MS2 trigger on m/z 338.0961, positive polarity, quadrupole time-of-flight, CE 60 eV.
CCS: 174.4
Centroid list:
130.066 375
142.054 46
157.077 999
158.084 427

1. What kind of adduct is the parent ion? [M+H]+
2. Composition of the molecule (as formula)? C18H15N3O2S
3. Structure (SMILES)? Cc1ccc(NS(=O)(=O)c2ccc(CC#N)cc2)c2cccnc12
